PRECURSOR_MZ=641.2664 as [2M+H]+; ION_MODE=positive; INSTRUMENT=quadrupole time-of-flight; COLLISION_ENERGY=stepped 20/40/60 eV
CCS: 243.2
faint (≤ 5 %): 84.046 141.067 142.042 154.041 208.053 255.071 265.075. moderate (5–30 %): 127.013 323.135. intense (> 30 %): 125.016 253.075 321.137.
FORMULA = C17H21ClN2O2
FRAGMENTS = 321.137 C17H22ClN2O2+, 253.075 C12H14ClN2O2+, 125.016 C7H6Cl+, 84.046 C4H6NO+
NAME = (2R)-N-[(4-chlorophenyl)methyl]-N-(3-methylbut-2-en-1-yl)-5-oxopyrrolidine-2-carboxamide
SMILES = CC(C)=CCN(Cc1ccc(Cl)cc1)C(=O)C1CCC(=O)N1
